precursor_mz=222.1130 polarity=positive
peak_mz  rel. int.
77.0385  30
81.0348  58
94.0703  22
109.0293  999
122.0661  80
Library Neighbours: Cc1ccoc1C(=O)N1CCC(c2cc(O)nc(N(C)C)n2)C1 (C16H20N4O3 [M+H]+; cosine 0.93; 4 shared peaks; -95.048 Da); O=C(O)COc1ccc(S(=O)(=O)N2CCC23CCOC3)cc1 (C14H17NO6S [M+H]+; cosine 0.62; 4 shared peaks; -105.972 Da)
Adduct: [M+H-CH3OH]+
Formula: C13H19NO4
Smiles: COCC1CC(OC)CN1C(=O)c1occc1C
Name: (2S,4R)-4-methoxy-2-(methoxymethyl)-1-(3-methylfuran-2-carbonyl)pyrrolidine
Instrument: Bruker timsTOF Pro 2
Collision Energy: 40 eV
Ccs: 144.0
